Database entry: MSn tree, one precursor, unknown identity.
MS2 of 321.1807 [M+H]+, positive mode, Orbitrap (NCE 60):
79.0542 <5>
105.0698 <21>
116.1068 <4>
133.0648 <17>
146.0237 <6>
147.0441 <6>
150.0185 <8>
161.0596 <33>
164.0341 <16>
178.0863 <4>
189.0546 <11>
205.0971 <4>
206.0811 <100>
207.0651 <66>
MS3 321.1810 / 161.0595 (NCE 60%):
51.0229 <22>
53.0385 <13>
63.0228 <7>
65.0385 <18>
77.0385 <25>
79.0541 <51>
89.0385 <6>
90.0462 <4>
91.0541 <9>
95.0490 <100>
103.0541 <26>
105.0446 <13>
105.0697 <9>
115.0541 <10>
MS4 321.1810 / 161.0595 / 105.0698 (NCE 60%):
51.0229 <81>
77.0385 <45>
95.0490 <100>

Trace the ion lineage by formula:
C17H25N2O4+, minus C7H16N2O2 gives C10H9O2+, minus C2O2 gives C8H9+
{"formula": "C17H24N2O4", "smiles": "CC1CCOCCN1C(=O)c1coc2c1C(=O)NCC(C)(C)C2"}
